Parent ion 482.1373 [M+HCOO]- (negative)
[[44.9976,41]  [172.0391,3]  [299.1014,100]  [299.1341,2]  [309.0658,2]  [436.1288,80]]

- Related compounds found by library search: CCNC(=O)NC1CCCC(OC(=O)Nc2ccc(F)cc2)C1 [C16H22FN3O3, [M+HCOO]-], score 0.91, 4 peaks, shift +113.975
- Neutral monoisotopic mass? 437.1387
- Formulas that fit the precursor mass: C23H20FN3O5 (+0.9 ppm), C16H30Cl2FNO7 (+1.7 ppm), C20H33Cl2NOS2 (+2.4 ppm); 109 CHNOPSFCl formulas within 5 ppm
- What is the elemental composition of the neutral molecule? C23H20FN3O5
- Give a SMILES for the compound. O=C(Cn1c(=O)n(-c2ccc(F)cc2)c(=O)c2oc3ccccc3c21)NCC1CCCO1
- MS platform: Orbitrap ID-X
- CE: NCE 20
